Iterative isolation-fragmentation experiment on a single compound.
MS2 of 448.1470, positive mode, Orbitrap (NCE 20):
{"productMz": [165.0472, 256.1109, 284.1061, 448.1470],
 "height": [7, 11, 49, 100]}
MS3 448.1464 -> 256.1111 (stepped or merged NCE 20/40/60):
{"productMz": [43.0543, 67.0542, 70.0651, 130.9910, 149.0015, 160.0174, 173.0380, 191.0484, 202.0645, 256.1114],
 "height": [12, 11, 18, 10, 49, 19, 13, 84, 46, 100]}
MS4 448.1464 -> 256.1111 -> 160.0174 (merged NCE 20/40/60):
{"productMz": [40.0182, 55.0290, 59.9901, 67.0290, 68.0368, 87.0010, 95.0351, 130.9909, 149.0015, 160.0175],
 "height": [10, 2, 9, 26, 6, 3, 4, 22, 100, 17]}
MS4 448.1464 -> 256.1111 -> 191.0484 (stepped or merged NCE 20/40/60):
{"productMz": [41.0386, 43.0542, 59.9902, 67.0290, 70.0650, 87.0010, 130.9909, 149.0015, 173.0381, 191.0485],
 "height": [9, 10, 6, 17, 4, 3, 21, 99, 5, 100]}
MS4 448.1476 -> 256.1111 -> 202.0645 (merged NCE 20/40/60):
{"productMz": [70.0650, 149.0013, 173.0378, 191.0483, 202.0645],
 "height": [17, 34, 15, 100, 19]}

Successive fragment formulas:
C20H26N5O3S2+ -(C9H8N2OS)-> C11H18N3O2S+ -(C7H12)-> C4H6N3O2S+
C20H26N5O3S2+ -(C9H8N2OS)-> C11H18N3O2S+ -(C4H6)-> C7H12N3O2S+
adduct	[M+H]+
formula	C20H25N5O3S2
smiles	Cc1ccc2nc(NC(=O)C3CCN(S(=O)(=O)c4cn(C(C)C)cn4)CC3)sc2c1
name	N-(6-METHYL-1,3-BENZOTHIAZOL-2-YL)-1-{[1-(PROPAN-2-YL)-1H-IMIDAZOL-4-YL]SULFONYL}PIPERIDINE-4-CARBOXAMIDE
